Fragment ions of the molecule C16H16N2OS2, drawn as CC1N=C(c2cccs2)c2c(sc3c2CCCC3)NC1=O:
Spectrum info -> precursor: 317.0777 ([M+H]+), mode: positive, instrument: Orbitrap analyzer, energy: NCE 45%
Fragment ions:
111.0263 51.1 (C6H7S+), 177.0483 42.2 (C9H9N2S+), 180.0843 54.7 (C10H14NS+), 205.0797 76.5 (C11H13N2S+), 239.0766 18.4, 272.0565 100.0 (C15H14NS2+), 289.0832 44.2 (C15H17N2S2+), 317.0779 26.9 (C16H17N2OS2+)
